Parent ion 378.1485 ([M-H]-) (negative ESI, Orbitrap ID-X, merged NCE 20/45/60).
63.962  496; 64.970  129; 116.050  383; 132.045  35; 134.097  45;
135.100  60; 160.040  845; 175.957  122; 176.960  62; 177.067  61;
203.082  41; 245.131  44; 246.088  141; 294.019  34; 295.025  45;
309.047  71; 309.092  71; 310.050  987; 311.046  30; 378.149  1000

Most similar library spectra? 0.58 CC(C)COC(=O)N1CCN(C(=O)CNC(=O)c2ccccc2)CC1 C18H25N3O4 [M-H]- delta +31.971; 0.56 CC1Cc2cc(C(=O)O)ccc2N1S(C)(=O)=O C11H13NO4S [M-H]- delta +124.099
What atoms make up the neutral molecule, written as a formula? C18H25N3O4S
Interpreted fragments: 309.092 C14H17N2O4S-, 160.040 C9H6NO2-, 116.050 C8H6N-, 64.970 HO2S-, 63.962 O2S-
Tentative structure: C(=O)(NCC(=O)N1CCN(C2CCS(=O)(=O)CC2)CC1)c1ccccc1
